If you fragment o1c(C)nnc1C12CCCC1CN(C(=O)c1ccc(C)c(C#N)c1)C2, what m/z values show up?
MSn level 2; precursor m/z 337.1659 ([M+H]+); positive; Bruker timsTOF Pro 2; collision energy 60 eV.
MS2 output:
m/z (Th),Abund
116.050,999
89.039,463
144.045,416
144.057,64
Collision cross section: 185.0
